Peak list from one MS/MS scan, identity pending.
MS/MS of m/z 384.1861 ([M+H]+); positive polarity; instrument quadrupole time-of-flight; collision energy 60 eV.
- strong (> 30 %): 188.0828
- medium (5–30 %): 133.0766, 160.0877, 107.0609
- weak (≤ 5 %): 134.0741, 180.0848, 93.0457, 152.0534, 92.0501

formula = C20H25N5OS
groups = amide, pyrazole, thiazole, pyrimidine
smiles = Cc1cc(C)n2nc(C)c(C(=O)NCCCc3nc4c(s3)CCCC4)c2n1
